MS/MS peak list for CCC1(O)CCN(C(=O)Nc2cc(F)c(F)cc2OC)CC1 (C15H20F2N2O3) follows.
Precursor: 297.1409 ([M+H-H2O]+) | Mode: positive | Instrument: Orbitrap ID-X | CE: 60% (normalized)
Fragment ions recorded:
Ion m/z  Intensity
42.034  0.19
55.054  0.80
56.050  0.41
63.998  0.17
67.054  0.40
70.065  1.00
79.021  0.84
84.081  0.16
96.081  0.39
158.042  0.52
